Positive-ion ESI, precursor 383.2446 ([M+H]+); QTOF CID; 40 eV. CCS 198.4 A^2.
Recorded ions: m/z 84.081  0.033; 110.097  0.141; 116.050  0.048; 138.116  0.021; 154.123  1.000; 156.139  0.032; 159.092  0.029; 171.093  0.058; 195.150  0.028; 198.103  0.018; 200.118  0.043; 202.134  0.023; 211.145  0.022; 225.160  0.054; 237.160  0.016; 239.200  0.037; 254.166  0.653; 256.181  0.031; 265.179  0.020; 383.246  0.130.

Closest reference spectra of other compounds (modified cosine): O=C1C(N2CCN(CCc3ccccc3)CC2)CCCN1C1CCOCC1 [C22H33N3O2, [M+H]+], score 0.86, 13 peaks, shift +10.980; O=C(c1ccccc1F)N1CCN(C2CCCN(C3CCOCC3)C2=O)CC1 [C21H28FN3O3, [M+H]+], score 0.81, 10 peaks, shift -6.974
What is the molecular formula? C22H30N4O2
Precursor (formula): C22H31N4O2+
Which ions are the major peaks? 254.166 C16H20N3+, 225.160 C12H21N2O2+, 200.118 C12H14N3+, 171.093 C11H11N2+, 154.123 C9H16NO+, 116.050 C8H6N+, 110.097 C7H12N+, 84.081 C5H10N+
Functional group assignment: lactam; tertiary amine; nitrile; benzene ring; piperazine
Resolved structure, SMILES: N#Cc1ccc(CN2CCN(C3CCCN(C4CCOCC4)C3=O)CC2)cc1
Best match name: 4-({4-[1-(oxan-4-yl)-2-oxopiperidin-3-yl]piperazin-1-yl}methyl)benzonitrile
